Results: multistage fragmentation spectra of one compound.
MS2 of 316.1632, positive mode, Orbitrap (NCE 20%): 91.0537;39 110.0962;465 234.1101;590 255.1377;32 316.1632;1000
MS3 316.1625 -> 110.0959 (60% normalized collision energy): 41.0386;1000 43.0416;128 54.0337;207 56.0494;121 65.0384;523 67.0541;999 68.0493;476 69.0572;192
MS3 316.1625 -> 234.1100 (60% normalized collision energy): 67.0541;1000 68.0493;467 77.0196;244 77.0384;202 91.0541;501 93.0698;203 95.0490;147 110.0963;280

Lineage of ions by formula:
C15H21F3N3O+ -(C8H9F3N2O)-> C7H12N+
C15H21F3N3O+ -(C4H6N2)-> C11H15F3NO+
adduct	[M+H]+
formula	C15H20F3N3O
smiles	Cc1cnn(C2CC3CCC(C2)N3C(=O)CCC(F)(F)F)c1
